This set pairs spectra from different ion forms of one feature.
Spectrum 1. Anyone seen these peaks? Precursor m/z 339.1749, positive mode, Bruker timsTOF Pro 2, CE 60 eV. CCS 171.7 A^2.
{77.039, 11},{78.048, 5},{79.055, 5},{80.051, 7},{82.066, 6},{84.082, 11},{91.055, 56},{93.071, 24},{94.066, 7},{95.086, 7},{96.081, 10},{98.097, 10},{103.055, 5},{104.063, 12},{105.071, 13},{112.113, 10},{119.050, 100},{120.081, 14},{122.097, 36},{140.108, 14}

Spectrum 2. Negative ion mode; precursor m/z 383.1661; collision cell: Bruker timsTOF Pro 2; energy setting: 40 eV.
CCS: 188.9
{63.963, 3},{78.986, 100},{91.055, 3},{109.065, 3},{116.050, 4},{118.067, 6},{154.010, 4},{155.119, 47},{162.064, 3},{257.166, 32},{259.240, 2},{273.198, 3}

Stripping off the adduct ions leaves 338.1676 from 339.1749 as [M+H]+, 338.1679 from 383.1661 as [M+HCOO]-.
Determine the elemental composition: C17H26N2O3S. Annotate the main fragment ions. from the [M+H]+ precursor, 122.097 C8H12N+, 120.081 C8H10N+, 119.050 C8H7O+, 93.071 C7H9+, 91.055 C7H7+. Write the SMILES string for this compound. CS(=O)(=O)Cc1ccccc1CNC(=O)CCC1CCNCC1. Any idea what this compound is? N-{[2-(methanesulfonylmethyl)phenyl]methyl}-3-(piperidin-4-yl)propanamide.
